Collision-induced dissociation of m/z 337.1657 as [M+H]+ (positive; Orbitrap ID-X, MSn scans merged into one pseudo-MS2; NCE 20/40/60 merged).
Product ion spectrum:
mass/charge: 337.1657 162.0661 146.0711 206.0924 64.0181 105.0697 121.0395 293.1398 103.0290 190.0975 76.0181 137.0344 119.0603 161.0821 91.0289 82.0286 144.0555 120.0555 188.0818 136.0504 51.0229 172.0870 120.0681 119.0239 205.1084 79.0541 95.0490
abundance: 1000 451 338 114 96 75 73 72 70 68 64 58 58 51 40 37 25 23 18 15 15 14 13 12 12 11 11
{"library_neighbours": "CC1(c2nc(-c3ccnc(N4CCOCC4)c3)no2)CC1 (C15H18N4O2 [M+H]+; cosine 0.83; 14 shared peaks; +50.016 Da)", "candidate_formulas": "C19H20N4O2 (-0.6 ppm), C19H28OS2 (+0.8 ppm), C11H22ClFN8O (-1.5 ppm), C12H25F4N2O2P (-1.6 ppm), C8H23ClF2N8O2 (-4.9 ppm); 22 CHNOPSFCl formulas within 5 ppm", "formula": "C19H20N4O2", "name": "4-(4-{5-[(4-METHYLPHENYL)METHYL]-1,2,4-OXADIAZOL-3-YL}PYRIDIN-2-YL)MORPHOLINE", "smiles": "Cc1ccc(Cc2nc(-c3ccnc(N4CCOCC4)c3)no2)cc1"}
